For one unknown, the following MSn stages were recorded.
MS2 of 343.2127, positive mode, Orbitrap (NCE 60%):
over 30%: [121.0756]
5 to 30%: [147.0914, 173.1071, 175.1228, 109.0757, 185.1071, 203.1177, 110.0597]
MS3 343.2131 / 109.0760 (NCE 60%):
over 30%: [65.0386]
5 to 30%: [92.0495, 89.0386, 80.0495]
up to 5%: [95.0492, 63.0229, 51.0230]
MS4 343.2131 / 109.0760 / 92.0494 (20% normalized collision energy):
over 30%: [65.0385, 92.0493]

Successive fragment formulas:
C19H27N4O2+, minus C13H18N2O2 gives C6H9N2+, minus H3N gives C6H6N+
1. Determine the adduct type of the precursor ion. [M+H]+
2. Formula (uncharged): C19H26N4O2
3. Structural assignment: Cc1ccc(N2CCC(C(=O)N3CCN(C4CC4)C(=O)C3)CC2)nc1
